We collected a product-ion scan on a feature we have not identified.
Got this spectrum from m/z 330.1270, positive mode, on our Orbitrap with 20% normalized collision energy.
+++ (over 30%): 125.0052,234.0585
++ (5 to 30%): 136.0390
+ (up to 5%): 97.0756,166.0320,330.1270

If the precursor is [M+H]+, then M = 330.1270 - 1.0073 = 329.1197 Da.
26 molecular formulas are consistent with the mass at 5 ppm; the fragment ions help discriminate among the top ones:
C17H19N3O2S -0.2 ppm, 100%
C8H21FN7O2PS -0.6 ppm, 95%
C14H20FN3O3S -3.7 ppm, 100%
Result: C17H19N3O2S (-0.2 ppm, RDBE 10). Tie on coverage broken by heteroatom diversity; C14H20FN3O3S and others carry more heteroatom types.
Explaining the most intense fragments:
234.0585 C12H12NO2S+, loss of C5H8N2
136.0390 C7H6NO2+, loss of C10H14N2S
125.0052 C6H5OS+, loss of C11H15N3O
Assigned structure Cc1csc(C(=O)NCC(c2ccco2)n2nc(C)cc2C)c1; molecular formula C17H19N3O2S.
